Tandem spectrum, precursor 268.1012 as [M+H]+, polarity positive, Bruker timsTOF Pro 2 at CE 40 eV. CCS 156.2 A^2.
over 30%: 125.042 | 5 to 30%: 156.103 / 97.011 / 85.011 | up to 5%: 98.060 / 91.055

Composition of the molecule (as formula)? C13H17NO3S
SMILES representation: CC(C)(C(=O)N1CCC(C(=O)O)C1)c1cccs1
Any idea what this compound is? 1-[2-methyl-2-(thiophen-2-yl)propanoyl]pyrrolidine-3-carboxylic acid
